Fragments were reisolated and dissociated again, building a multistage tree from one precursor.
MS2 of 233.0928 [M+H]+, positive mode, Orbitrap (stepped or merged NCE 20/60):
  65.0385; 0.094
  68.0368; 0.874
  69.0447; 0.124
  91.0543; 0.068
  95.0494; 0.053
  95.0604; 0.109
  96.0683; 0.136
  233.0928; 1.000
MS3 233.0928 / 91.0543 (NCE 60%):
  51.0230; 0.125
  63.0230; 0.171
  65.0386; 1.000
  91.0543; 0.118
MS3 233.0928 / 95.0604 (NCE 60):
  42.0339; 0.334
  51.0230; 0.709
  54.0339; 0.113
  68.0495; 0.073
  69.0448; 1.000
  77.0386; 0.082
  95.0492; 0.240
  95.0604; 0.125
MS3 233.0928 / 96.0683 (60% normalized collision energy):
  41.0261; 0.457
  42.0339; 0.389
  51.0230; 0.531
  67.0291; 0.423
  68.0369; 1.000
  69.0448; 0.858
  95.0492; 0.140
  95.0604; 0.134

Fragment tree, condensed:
C12H13N2O3+, minus C5H6N2O3 gives C7H7+
C12H13N2O3+, minus C7H6O3 gives C5H7N2+
C12H13N2O3+, minus C7H5O3 gives C5H8N2+
Question: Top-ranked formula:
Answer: C12H12N2O3
Question: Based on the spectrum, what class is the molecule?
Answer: Benzoic acids and derivatives
Question: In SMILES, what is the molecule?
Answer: c1(C(=O)O)ccc(OCCn2ccnc2)cc1
Question: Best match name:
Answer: Dazoxiben
